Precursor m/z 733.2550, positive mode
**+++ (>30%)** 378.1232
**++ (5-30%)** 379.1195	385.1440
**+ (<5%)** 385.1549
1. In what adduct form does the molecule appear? [2M+Na]+
2. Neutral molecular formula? C19H18FN3O3
3. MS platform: Bruker timsTOF Pro 2
4. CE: 40 eV
5. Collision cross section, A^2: 257.2
